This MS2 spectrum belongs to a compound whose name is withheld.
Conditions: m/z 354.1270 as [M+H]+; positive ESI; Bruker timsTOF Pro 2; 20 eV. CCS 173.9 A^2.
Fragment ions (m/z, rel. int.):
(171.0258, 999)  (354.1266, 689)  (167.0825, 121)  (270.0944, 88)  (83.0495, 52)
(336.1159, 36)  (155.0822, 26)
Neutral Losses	H2O (water) to 336.1159
Formula	C16H17F2N3O4
Smiles	c1(F)ccc(F)c(C(=O)NCC2CCOC2c2nc(C)no2)c1OC
